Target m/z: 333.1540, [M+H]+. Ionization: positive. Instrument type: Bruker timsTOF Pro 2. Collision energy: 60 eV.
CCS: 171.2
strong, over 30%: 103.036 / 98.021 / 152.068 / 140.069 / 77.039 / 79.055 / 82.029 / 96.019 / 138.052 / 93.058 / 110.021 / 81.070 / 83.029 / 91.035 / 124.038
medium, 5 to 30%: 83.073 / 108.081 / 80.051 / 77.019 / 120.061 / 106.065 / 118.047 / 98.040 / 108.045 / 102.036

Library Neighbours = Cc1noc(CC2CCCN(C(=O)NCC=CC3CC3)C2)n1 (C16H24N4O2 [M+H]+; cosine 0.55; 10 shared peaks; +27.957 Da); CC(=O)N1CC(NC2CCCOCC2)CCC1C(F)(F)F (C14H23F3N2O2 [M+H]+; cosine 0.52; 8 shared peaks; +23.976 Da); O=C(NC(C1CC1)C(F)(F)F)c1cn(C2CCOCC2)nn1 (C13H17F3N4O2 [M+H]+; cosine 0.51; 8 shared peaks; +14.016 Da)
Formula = C14H19F3N4O2
Fragments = 140.069 C5H9F3N+, 103.036 C5H5F2+, 98.021 C2H3F3N+
Smiles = CCC1(Cn2cc(C(=O)N3CCCC3C(F)(F)F)nn2)COC1
